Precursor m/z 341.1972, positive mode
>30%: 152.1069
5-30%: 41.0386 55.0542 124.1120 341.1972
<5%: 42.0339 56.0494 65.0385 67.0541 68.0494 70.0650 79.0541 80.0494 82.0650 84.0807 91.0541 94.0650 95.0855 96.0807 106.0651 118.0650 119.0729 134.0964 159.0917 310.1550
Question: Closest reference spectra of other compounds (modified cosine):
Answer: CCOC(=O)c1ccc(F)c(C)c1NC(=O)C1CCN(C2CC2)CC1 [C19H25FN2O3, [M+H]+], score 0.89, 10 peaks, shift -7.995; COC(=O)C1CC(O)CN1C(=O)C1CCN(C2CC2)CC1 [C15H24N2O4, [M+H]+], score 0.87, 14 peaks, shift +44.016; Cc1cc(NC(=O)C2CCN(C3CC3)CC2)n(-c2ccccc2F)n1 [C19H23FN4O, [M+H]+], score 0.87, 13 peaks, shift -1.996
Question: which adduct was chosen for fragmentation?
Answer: [M+H]+
Question: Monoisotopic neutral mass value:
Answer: 340.1899
Question: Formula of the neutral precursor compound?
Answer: C19H24N4O2
Question: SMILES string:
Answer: C(=O)(Nc1ccc2[nH]c(C(=O)NC)cc2c1)C1CCN(C2CC2)CC1
Question: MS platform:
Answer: Orbitrap ID-X, MSn scans merged into one pseudo-MS2
Question: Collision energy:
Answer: stepped or merged NCE 20/30/40/60
